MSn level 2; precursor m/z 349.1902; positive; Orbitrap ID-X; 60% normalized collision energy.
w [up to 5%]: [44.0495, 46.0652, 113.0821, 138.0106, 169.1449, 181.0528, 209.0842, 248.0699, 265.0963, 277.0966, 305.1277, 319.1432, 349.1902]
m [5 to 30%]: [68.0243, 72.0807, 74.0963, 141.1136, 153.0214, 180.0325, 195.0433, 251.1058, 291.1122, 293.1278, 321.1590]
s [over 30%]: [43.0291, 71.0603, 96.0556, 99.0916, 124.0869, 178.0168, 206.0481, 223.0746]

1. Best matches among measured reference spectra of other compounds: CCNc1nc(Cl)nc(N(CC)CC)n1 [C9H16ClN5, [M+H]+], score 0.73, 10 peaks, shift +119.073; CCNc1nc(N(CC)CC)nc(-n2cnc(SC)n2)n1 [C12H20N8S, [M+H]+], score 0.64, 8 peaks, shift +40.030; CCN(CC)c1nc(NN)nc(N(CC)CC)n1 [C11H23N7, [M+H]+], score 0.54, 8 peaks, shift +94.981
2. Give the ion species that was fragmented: [M+H]+
3. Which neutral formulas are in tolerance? C17H25ClN6 (0.0 ppm), C13H26FN6O2P (-2.8 ppm), C15H29N2O5P (+4.4 ppm), C15H24N8S (-4.4 ppm); 19 CHNOPSFCl formulas within 5 ppm
4. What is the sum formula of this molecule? C17H25ClN6
5. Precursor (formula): C17H26ClN6+
6. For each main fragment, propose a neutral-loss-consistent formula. 321.1590 C15H22ClN6+; 293.1278 C13H18ClN6+; 72.0807 C4H10N+
7. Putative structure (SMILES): CCN(CC)c1nc(Nc2ccc(Cl)cc2)nc(N(CC)CC)n1
